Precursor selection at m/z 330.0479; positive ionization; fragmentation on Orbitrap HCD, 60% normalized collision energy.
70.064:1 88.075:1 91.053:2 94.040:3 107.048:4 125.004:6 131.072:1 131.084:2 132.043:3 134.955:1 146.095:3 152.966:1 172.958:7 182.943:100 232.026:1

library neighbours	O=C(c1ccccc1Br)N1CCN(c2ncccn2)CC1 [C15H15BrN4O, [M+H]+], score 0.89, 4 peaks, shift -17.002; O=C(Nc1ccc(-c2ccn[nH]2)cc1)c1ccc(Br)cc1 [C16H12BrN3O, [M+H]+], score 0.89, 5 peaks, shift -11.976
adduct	[M+H]+
formula	C17H16BrNO
precursor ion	C17H17BrNO+
fragments	182.943 C7H4BrO+, 146.095 C10H12N+, 107.048 C7H7O+
diagnostic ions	91.053 = benzyl/tropylium
smiles	O=C(Nc1cccc2c1CCCC2)c1ccc(Br)cc1
